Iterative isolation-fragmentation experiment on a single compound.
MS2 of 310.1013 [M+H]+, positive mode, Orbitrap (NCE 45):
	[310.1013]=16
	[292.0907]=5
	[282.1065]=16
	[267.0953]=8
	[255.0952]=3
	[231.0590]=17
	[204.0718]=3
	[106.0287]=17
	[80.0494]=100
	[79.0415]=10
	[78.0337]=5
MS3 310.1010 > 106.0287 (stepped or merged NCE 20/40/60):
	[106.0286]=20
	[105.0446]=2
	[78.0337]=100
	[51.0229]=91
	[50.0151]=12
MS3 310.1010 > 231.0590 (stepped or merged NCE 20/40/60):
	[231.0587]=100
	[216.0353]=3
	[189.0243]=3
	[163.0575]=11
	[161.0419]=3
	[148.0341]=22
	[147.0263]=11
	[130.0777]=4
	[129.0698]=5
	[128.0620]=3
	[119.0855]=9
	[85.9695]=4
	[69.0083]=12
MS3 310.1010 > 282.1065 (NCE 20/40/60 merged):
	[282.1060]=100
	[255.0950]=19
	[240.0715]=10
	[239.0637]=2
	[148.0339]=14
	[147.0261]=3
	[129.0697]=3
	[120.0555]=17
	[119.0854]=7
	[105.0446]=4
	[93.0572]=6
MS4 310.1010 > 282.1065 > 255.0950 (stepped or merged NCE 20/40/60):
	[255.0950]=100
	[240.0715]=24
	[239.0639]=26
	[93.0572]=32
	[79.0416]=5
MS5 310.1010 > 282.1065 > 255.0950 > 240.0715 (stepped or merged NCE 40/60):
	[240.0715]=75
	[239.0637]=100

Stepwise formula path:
C17H16N3OS+ -(C11H12N2S)-> C6H4NO+
C17H16N3OS+ -(C5H5N)-> C12H11N2OS+
C17H16N3OS+ -(CO)-> C16H16N3S+ -(CHN)-> C15H15N2S+ -(CH3)-> C14H12N2S+
- MolecularFormula: C17H15N3OS
- Translate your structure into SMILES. Cc1ccc(-c2csc(NC(=O)c3ccncc3)n2)cc1C
